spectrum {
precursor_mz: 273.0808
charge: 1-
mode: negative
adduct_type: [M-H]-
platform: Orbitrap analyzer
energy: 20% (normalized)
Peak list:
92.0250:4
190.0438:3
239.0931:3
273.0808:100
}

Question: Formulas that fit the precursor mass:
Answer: C13H14N4OS (-2.8 ppm), C13H20ClO2P (-3.2 ppm), C14H15N2O2P (+3.5 ppm); 15 CHNOPSFCl formulas within 5 ppm
Question: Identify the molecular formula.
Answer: C13H14N4OS
Question: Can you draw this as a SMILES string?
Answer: C=CCN(C(=O)c1csc(-c2cnc[nH]2)n1)C1CC1
